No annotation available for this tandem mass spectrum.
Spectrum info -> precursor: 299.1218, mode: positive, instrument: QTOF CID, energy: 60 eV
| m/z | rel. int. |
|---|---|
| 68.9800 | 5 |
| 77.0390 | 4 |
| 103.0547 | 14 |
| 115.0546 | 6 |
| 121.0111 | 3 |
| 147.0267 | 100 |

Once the [M+H]+ adduct is accounted for, M = 299.1218 - 1.0073 = 298.1145 Da.
Of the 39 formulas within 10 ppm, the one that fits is C17H18N2OS (+1.8 ppm, RDBE 10).
Major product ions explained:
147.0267 C9H7S+, loss of C8H12N2O
77.0390 C6H5+, loss of C11H14N2OS; phenyl
Result: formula C17H18N2OS, SMILES OCCN(Cc1cccnc1)Cc1csc2ccccc12
